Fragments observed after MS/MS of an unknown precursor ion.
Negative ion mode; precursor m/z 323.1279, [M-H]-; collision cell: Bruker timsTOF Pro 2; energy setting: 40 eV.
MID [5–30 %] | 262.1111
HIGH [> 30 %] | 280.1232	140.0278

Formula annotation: C15H21ClN4O2
Title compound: 4-{[(4-chloro-2-methylphenyl)carbamoyl]methyl}-1,4-diazepane-1-carboxamide
What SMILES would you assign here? Cc1cc(Cl)ccc1NC(=O)CN1CCCN(C(N)=O)CC1
